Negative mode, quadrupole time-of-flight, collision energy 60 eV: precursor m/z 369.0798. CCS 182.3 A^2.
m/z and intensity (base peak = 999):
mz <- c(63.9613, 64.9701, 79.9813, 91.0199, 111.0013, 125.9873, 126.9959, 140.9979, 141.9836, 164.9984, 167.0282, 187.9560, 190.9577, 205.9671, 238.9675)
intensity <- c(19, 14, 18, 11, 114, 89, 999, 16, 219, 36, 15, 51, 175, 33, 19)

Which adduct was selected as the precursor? [M-H]-. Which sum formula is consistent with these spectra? C15H19ClN4O3S. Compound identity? 5-chloro-2-(cyclobutylmethoxy)-N-[(1-methyl-1H-1,2,3-triazol-5-yl)methyl]benzene-1-sulfonamide. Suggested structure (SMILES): Cn1nncc1CNS(=O)(=O)c1cc(Cl)ccc1OCC1CCC1.
